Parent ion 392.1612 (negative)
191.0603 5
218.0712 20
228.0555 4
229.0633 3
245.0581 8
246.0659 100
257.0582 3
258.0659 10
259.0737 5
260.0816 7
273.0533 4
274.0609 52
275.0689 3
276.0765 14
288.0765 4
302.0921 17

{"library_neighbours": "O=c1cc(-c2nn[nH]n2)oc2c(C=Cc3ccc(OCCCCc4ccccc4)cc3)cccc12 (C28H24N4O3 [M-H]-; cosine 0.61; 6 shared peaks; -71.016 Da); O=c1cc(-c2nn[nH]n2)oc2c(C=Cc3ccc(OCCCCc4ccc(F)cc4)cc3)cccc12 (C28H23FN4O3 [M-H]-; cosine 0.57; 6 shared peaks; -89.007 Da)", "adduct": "[M-H]-", "candidate_formulas": "C22H23N3O4 (-1.0 ppm), C17H24ClN7O2 (+1.2 ppm), C19H24FN3O5 (-3.9 ppm), C23H19N7 (-4.4 ppm), C11H26ClF2N7O4 (-4.6 ppm); 46 CHNOPSFCl formulas within 5 ppm", "formula": "C22H23N3O4", "precursor_ion": "C22H22N3O4-", "fragments": "302.0921 C18H12N3O2-, 276.0765 C16H10N3O2-, 274.0609 C16H8N3O2-", "rdbe": "13", "class": "Organoheterocyclic compounds > Diazanaphthalenes > Benzodiazines", "smiles": "C#Cc1cccc(Nc2ncnc3cc(OCCOC)c(OCCOC)cc23)c1", "name": "Erlotinib", "instrument": "Orbitrap ID-X", "collision_energy": "NCE 60%"}
